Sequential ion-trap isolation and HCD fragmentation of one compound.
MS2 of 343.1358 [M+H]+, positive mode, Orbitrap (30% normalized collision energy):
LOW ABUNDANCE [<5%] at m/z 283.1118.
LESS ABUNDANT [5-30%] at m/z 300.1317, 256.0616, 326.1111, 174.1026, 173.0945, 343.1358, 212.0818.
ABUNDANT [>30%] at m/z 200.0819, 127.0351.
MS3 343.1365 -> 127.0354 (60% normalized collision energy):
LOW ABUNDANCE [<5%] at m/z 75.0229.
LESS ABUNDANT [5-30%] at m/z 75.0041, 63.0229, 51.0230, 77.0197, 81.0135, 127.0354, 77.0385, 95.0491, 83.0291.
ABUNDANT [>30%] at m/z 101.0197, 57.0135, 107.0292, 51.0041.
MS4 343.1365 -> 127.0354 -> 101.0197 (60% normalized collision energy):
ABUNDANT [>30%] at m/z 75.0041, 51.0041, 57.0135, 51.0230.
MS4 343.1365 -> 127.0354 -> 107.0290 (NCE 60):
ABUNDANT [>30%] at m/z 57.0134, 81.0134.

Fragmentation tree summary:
C18H17F2N4O+ -(C11H12N4O)-> C7H5F2+ -(C2H2)-> C5H3F2+
C18H17F2N4O+ -(C11H12N4O)-> C7H5F2+ -(FH)-> C7H4F+
FORMULA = C18H16F2N4O
SMILES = Cc1cc(NC(=O)NCc2ccc(F)c(F)c2)nn1-c1ccccc1
NAME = 1-[(3,4-difluorophenyl)methyl]-3-(5-methyl-1-phenyl-1H-pyrazol-3-yl)urea
